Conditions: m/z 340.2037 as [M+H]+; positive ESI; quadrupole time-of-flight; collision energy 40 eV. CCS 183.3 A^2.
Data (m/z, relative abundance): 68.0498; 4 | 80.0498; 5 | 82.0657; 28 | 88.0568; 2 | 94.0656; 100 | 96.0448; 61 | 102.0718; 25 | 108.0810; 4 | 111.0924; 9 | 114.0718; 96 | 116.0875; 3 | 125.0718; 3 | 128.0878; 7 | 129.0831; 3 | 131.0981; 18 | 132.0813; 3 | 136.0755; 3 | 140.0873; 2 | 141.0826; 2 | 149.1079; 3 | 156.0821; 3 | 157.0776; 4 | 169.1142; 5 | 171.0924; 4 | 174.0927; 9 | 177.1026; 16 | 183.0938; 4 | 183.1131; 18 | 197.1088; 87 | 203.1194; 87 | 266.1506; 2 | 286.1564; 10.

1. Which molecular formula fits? C17H26FN3O3
2. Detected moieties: amide; tertiary amine; pyrrolidine
3. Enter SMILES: C(=O)(NCC1CC(F)CN1Cc1cc(C)no1)C(C)OCC1CC1
